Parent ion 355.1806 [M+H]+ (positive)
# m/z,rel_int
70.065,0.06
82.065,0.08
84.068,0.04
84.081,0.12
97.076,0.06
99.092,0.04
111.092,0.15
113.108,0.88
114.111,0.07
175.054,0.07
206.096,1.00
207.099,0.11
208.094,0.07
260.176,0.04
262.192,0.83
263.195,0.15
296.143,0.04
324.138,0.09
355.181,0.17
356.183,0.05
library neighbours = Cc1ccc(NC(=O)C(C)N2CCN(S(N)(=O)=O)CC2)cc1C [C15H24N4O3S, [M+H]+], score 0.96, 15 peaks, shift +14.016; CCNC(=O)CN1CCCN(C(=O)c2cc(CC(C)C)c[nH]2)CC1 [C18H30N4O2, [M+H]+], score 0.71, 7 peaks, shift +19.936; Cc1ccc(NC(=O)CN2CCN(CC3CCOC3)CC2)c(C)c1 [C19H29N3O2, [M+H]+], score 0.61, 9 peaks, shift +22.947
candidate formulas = C11H21F3N8O2 (-1.8 ppm), C16H26N4O3S (+2.2 ppm), C19H22F4N2 (+4.0 ppm), C18H24F2N2O3 (-6.1 ppm); 50 CHNOPSFCl formulas within 10 ppm
formula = C16H26N4O3S
neutral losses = CH5N (methylamine) to 324.138
groups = amide; tertiary amine; sulfonamide; benzene ring; piperazine
name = N-(4-ethylphenyl)-2-[4-(methylsulfamoyl)piperazin-1-yl]propanamide
smiles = CNS(=O)(=O)N1CCN(C(C)C(=O)Nc2ccc(CC)cc2)CC1
instrument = Bruker timsTOF Pro 2
collision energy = 20/40/60 eV combined
ccs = 192.8
